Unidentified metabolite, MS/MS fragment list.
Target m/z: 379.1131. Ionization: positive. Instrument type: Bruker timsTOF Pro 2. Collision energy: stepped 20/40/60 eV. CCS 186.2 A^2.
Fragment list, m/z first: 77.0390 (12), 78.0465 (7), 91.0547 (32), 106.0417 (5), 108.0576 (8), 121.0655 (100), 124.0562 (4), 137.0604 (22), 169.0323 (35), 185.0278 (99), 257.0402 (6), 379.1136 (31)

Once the [M+H]+ adduct is accounted for, M = 379.1131 - 1.0073 = 378.1058 Da.
Mass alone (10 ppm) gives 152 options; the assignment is C18H19FN2O4S, error +2.3 ppm, RDBE 10.
Breaking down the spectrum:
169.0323 C8H9O2S+, loss of C10H11FN2O2
106.0417 C7H6O+, loss of C11H14FN2O3S
91.0547 C7H7+, loss of C11H13FN2O4S
78.0465 C6H6+, loss of C12H14FN2O4S
77.0390 C6H5+, loss of C12H15FN2O4S; phenyl
Possible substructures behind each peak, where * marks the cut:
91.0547 *c1ccc(*)c(C)c1
78.0465 *c1ccccc1*
77.0390 *c1ccccc1*
These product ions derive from COc1ccc(S(=O)(=O)NC2CCN(c3ccccc3F)C2=O)c(C)c1, molecular formula C18H19FN2O4S.
